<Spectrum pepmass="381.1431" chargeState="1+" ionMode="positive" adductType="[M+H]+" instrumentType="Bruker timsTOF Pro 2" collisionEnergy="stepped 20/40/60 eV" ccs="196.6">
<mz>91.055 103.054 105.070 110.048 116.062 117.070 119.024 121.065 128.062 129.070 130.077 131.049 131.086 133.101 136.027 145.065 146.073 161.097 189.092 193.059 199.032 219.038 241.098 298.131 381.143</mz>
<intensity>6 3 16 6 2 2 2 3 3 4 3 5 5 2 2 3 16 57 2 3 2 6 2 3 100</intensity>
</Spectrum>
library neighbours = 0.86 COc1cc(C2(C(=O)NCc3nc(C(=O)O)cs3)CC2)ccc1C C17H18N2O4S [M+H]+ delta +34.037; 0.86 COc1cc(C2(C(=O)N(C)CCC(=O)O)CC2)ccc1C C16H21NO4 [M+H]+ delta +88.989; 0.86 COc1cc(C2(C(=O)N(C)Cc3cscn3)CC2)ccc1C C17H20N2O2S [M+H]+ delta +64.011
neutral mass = 380.1348
candidate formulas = C22H21FN2OS (-0.1 ppm), C12H19F3N8OS (+0.9 ppm), C19H19F3N2O3 (+2.8 ppm), C12H24F4N4OS2 (+8.0 ppm); 127 CHNOPSFCl formulas within 10 ppm
formula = C19H19F3N2O3
fragments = 219.038 C8H6F3N2O2+, 161.097 C11H13O+, 146.073 C10H10O+, 105.070 C8H9+, 91.055 C7H7+
smiles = COc1cc(C2(C(=O)Nc3ccc(OCC(F)(F)F)nc3)CC2)ccc1C
name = 1-(3-methoxy-4-methylphenyl)-N-[6-(2,2,2-trifluoroethoxy)pyridin-3-yl]cyclopropane-1-carboxamide
